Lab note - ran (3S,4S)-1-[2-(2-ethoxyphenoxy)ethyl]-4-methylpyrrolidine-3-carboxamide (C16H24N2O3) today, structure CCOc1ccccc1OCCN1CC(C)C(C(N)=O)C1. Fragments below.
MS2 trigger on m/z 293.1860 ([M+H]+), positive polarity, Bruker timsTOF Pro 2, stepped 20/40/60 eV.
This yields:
-----
picco 68.0501: 2 <C4H6N+>
picco 82.0656: 3 <C5H8N+>
picco 83.0495: 10 <C5H7O+>
picco 84.0811: 4 <C5H10N+>
picco 91.0545: 3 <C7H7+>
picco 94.0656: 3 <C6H8N+>
picco 95.0729: 4 <C6H9N+>
picco 96.0811: 9 <C6H10N+>
picco 108.0806: 3 <C7H10N+>
picco 109.0284: 2 <C6H5O2+>
picco 110.0967: 27 <C7H12N+>
picco 112.0762: 3 <C6H10NO+>
picco 137.0601: 4 <C8H9O2+>
picco 138.0915: 7 <C8H12NO+>
picco 139.0989: 3 <C8H13NO+>
picco 141.1026: 4 <C7H13N2O+>
picco 155.1186: 33 <C8H15N2O+>
picco 248.1651: 5 <C15H22NO2+>
picco 276.1604: 13 <C16H22NO3+>
picco 293.1872: 100 <C16H25N2O3+>
-----
CCS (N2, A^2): 166.5
